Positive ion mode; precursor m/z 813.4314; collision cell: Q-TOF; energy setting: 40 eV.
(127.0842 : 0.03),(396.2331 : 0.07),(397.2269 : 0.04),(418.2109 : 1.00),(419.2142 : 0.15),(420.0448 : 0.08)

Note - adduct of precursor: [2M+Na]+. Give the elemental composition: C23H29N3O3. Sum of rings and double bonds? 11. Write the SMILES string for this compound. Cc1nc(-c2ccccc2)oc1C(=O)N1CCC(NC(=O)CC2CCCC2)CC1.
